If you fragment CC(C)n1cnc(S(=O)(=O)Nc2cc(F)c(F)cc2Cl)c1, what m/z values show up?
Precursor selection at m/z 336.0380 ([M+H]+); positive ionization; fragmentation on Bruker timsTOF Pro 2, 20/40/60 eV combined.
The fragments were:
**high (over 30%)** 173.038 [C6H9N2O2S+]
**mid (5 to 30%)** 336.038 [C12H13ClF2N3O2S+] 130.992 [C3H3N2O2S+] 163.000 191.049 109.077
**low (up to 5%)** 87.002 [C2H3N2S+]
